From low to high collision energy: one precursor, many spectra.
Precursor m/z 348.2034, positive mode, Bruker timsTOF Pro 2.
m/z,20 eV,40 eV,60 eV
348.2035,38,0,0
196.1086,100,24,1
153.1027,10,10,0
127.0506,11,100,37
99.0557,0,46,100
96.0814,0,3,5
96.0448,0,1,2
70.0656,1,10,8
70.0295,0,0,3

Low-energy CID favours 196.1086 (C9H14N3O2+), whereas high-energy CID favours 99.0557 (C4H7N2O+).
adduct	[M+H]+
fragments	196.1086 C9H14N3O2+; 153.1027 C8H13N2O+; 127.0506 C5H7N2O2+; 99.0557 C4H7N2O+
formula	C17H25N5O3
name	3-{2-[3-({2-[(dimethylamino)methyl]pyridin-4-yl}oxy)pyrrolidin-1-yl]ethyl}imidazolidine-2,4-dione
smiles	C(c1cc(OC2CCN(CCN3C(=O)CNC3=O)C2)ccn1)N(C)C
